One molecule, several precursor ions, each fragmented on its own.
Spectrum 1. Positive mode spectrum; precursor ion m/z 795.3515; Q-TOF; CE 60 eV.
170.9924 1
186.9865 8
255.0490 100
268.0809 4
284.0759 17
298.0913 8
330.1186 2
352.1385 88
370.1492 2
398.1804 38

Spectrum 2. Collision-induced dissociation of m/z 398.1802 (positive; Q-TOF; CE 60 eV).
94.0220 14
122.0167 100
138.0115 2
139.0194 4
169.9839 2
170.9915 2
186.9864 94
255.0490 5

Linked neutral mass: 397.1721 from 795.3515 as [2M+H]+, 397.1729 from 398.1802 as [M+H]+
Best-fit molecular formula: C20H28FNO4S
Top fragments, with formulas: from the [M+H]+ precursor, 255.0490 C12H12FO3S+, 186.9864 C7H4FO3S+, 122.0167 C7H3FO+, 94.0220 C6H3F+
Canonical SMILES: CCOCC1CCCN(C(=O)c2cc(S(=O)(=O)C3CCCC3)ccc2F)C1
